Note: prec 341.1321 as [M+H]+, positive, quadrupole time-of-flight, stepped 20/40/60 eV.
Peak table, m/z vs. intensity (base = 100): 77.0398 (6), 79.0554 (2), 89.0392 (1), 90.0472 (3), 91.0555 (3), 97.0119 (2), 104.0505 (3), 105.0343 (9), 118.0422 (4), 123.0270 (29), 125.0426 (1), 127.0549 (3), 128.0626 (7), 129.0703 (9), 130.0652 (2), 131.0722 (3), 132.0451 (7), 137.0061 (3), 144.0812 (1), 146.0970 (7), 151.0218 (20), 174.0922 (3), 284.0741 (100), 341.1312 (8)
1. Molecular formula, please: C19H20N2O2S
2. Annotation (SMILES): O=C(NC1CC1)c1ccc(CNC(=O)c2sccc2C2CC2)cc1
